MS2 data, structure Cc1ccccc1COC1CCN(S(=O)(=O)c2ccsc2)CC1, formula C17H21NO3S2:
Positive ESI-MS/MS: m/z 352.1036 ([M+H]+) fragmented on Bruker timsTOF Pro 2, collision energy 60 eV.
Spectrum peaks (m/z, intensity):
5 to 30%: [68.0499 [C4H6N+]	77.0387 [C6H5+]	79.0541 [C6H7+]	82.0651 [C5H8N+]	82.9950 [C4H3S+]	100.0761 [C5H10NO+]	103.0544 [C8H7+]	104.0618 [C8H8+]	171.0267	172.0344]
over 30%: [84.0808 [C5H10N+]	105.0702 [C8H9+]]
